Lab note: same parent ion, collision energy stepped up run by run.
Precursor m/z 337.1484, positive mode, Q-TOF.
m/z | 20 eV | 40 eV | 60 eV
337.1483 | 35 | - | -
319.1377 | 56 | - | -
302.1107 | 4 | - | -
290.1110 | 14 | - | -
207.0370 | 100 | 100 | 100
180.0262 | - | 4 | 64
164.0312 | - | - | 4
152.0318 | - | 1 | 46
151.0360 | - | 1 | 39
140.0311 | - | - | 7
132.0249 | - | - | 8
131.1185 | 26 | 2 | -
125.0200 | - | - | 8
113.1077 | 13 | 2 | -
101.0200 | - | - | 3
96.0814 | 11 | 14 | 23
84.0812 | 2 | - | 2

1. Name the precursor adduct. [M+H]+
2. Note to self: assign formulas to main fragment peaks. 319.1377 C16H17F2N4O+, 290.1110 C15H14F2N3O+, 207.0370 C10H5F2N2O+, 131.1185 C6H15N2O+, 113.1077 C6H13N2+, 96.0814 C6H10N+
3. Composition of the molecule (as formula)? C16H18F2N4O2
4. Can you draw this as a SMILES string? Fc1cccc(F)c1-c1n[nH]cc1C(=O)N1CCC(O)(CN)CC1
